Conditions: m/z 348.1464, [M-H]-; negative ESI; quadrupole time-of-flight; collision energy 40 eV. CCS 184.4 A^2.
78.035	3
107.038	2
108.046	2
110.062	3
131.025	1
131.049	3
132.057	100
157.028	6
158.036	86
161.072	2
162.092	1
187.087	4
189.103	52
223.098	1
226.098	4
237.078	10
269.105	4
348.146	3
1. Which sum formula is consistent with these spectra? C19H19N5O2
2. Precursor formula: C19H18N5O2-
3. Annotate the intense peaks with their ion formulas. 269.105 C14H13N4O2-, 237.078 C13H9N4O-, 226.098 C13H12N3O-, 189.103 C11H13N2O-, 187.087 C11H11N2O-, 158.036 C8H4N3O-, 132.057 C7H6N3-, 78.035 C5H4N-
4. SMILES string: O=C(Nc1cccc2cn[nH]c12)C1CCCCN1C(=O)c1cccnc1
5. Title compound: N-(1H-indazol-7-yl)-1-(pyridine-3-carbonyl)piperidine-2-carboxamide
